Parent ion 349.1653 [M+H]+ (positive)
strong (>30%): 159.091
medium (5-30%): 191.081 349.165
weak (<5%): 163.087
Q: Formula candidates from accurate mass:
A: C20H20N4O2 (-1.7 ppm), C10H26FN4O6P (+1.8 ppm), C11H22FN8O2P (-2.0 ppm), C13H25FN6S2 (+4.0 ppm); 30 CHNOPSFCl formulas within 5 ppm
Q: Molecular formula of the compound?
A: C20H20N4O2
Q: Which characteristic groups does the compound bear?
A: amide, benzene ring, pyridine
Q: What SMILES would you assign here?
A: c1cccc2c(NC(=O)C(C)n3nc4c(cc3=O)CCC4)cc(C)nc12
Q: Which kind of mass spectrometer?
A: Orbitrap ID-X
Q: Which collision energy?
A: NCE 20
